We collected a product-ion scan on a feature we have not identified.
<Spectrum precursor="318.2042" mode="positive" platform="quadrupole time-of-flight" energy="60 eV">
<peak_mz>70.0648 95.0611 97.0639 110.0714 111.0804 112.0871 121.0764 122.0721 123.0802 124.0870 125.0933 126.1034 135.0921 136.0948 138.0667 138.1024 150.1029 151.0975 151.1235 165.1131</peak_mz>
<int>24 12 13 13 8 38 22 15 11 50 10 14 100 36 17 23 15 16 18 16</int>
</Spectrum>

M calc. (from [M+H]+): 318.2042 - 1.0073 = 317.1969 Da
The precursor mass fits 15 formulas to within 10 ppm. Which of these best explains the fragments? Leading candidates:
C15H23N7O +1.6 ppm, 98%
C12H24FN7O2 -2.0 ppm, 98%
C13H28N5O2P -3.6 ppm, 98%
C14H27N3O5 +5.8 ppm, 54%
C12H27N7OS -9.0 ppm, 98%
Parsimony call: C15H23N7O (+1.6 ppm, RDBE 8) beats C12H24FN7O2, which covers the fragments equally but needs more heteroatom kinds.
Fragment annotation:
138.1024 C7H12N3+, loss of C8H12N4O
138.0667 C6H8N3O+, loss of C9H16N4
135.0921 C8H11N2+, loss of C7H13N5O
124.0870 C6H10N3+, loss of C9H14N4O
121.0764 C7H9N2+, loss of C8H15N5O
112.0871 C5H10N3+, loss of C10H14N4O
70.0648 C4H8N+, loss of C11H16N6O
The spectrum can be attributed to N-(1,3-dimethyl-1H-pyrazol-5-yl)-2-[3-(propan-2-yl)-5H,6H,7H,8H-[1,2,4]triazolo[4,3-a]pyrazin-7-yl]acetamide, C15H23N7O, Cc1cc(NC(=O)CN2CCn3c(nnc3C(C)C)C2)n(C)n1.
